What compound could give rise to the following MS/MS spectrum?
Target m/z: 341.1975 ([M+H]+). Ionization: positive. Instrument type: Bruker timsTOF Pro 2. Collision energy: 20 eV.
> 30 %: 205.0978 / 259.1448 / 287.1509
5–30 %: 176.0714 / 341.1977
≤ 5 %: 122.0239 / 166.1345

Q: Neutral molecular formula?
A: C19H24N4O2
Q: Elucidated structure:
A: O(CC1CC1)c1ccc(C(=O)N2CCCC2Cn2cc(C)cn2)cn1
